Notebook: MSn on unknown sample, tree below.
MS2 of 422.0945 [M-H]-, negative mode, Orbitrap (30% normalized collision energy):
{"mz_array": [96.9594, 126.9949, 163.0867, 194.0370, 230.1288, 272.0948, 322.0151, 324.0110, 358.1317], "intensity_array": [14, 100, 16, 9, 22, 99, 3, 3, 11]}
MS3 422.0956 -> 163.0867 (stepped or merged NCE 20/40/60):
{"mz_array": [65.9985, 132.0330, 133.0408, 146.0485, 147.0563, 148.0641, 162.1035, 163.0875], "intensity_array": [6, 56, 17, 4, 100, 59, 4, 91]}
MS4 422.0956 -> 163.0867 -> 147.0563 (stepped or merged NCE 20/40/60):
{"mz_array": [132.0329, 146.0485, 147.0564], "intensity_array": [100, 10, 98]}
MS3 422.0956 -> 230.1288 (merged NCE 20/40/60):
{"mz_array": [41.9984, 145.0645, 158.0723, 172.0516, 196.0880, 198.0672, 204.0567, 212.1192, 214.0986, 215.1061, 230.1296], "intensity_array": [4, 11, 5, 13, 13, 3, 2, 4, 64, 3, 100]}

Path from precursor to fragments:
C19H21ClN3O4S- -(C10H10ClNO3S)-> C9H11N2O- -(CH4)-> C8H7N2O-
C19H21ClN3O4S- -(C6H5ClO3S)-> C13H16N3O-
{"formula": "C19H22ClN3O4S", "smiles": "Cc1cc2c(cc1NC(=O)C(C)(C)Oc1ccc(Cl)cc1)N(C)S(=O)(=O)N2C"}
